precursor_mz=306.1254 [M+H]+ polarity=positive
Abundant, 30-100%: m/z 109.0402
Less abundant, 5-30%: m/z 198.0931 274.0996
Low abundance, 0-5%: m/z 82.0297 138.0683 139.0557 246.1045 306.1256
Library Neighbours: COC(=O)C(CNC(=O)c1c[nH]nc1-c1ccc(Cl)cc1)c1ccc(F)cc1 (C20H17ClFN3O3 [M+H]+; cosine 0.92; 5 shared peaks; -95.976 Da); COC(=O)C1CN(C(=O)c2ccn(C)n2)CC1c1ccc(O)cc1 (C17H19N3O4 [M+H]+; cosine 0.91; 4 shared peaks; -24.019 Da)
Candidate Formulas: C17H20ClNO2 (-0.4 ppm), C15H16FN3O3 (+1.8 ppm), C11H15N9S (+3.3 ppm), C15H19ClF3N (+7.6 ppm), C8H21F2N5OS2 (+8.4 ppm); 41 CHNOPSFCl formulas within 10 ppm
Formula: C15H16FN3O3
Fragments: 274.0996 C14H13FN3O2+; 198.0931 C10H13FNO2+; 109.0402 C5H5N2O+
Smiles: COC(=O)C(CNC(=O)c1cn[nH]c1C)c1ccc(F)cc1
Name: methyl 2-(4-fluorophenyl)-3-[(5-methyl-1H-pyrazol-4-yl)formamido]propanoate
Instrument: Bruker timsTOF Pro 2
Collision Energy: stepped 20/40/60 eV
Ccs: 169.4
